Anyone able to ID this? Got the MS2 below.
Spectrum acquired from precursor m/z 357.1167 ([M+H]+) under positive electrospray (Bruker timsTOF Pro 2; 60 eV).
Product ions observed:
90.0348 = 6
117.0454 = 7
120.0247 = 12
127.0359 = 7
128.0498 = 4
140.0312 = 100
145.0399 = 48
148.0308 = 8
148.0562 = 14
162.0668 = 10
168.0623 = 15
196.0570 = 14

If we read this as [M+H]+, the neutral should be 357.1167 - 1.0073 = 356.1094 Da.
Elemental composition C18H14F2N4O2 (+2.6 ppm, RDBE 13), picked from 105 formulas within 10 ppm.
Fragment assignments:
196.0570 C10H8F2NO+, loss of C8H7N3O
168.0623 C9H8F2N+, loss of C9H7N3O2
148.0562 C9H7FN+, loss of C9H8FN3O2
145.0399 C8H5N2O+, loss of C10H10F2N2O
140.0312 C7H4F2N+, loss of C11H11N3O2
Pieces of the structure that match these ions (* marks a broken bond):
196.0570 *C1CC(=O)N(c2c(F)cccc2F)C1
145.0399 *c1nc2ccccc2c(=O)[nH]1
140.0312 *CN(*)c1c(F)cccc1F
Note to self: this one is O=C1CC(Nc2nc3ccccc3c(=O)[nH]2)CN1c1c(F)cccc1F, C18H14F2N4O2.
Record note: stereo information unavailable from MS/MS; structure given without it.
